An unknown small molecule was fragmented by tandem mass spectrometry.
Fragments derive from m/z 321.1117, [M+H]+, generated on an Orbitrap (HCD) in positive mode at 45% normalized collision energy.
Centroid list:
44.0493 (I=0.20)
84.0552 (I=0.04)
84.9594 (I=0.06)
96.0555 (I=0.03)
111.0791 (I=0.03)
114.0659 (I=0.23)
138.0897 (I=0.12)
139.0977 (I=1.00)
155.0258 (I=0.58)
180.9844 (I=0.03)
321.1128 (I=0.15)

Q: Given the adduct [M+H]+, what is the neutral mass? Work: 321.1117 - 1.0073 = 320.1044 Da.
Formula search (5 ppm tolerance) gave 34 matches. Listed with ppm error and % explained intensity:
C10H14F2N6O4 -0.1 ppm, 95%
C15H17ClN4O2 +1.3 ppm, 95%
C14H17N4O3P +1.9 ppm, 95%
C10H14F2N6O4 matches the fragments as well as C15H17ClN4O2; still, the formula is C15H17ClN4O2 (+1.3 ppm, RDBE 9).
Fragment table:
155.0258 C8H8ClO+, loss of C7H10N4O
139.0977 C6H11N4+, loss of C9H7ClO2
138.0897 C6H10N4+, loss of C9H8ClO2
84.0552 C3H6N3+, loss of C12H12ClNO2
44.0493 C2H6N+, loss of C13H12ClN3O2
Structure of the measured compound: 2-(3-CHLORO-4-METHOXYPHENYL)-1-{3-METHYL-5H,6H,7H,8H-[1,2,4]TRIAZOLO[4,3-A]PYRAZIN-7-YL}ETHAN-1-ONE, C15H17ClN4O2, COc1ccc(CC(=O)N2CCn3c(C)nnc3C2)cc1Cl.
